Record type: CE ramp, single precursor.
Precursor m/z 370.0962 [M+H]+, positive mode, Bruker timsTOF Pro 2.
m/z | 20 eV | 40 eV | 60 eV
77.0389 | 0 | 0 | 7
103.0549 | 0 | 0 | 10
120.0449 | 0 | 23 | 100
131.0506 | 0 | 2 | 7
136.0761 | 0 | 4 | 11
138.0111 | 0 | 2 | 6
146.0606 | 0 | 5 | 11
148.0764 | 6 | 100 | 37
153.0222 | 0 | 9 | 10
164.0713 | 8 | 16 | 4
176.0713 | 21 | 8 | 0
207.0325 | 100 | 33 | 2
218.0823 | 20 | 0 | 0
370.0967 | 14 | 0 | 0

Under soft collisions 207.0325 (C10H8ClN2O+) leads; under hard collisions 120.0449 (C7H6NO+) leads.
{"fragments": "207.0325 C10H8ClN2O+, 176.0713 C10H10NO2+, 164.0713 C9H10NO2+, 153.0222 C7H6ClN2+, 148.0764 C9H10NO+, 146.0606 C9H8NO+, 136.0761 C8H10NO+, 120.0449 C7H6NO+", "formula": "C19H16ClN3O3", "smiles": "CC1Oc2ccccc2N(CCc2nc(-c3ccccc3Cl)no2)C1=O", "name": "4-{2-[3-(2-chlorophenyl)-1,2,4-oxadiazol-5-yl]ethyl}-2-methyl-3,4-dihydro-2H-1,4-benzoxazin-3-one"}
